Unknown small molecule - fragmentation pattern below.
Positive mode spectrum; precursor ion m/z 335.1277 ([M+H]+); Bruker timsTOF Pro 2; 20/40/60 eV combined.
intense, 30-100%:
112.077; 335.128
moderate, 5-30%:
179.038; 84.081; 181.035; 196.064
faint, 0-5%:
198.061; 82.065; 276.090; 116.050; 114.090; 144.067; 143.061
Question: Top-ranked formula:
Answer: C16H19ClN4O2
Question: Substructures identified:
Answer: amide, lactam, benzene ring, imidazole, aryl chloride
Question: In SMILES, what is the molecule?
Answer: CN1C(=O)CCCC1C(=O)NCc1nc2cccc(Cl)c2n1C
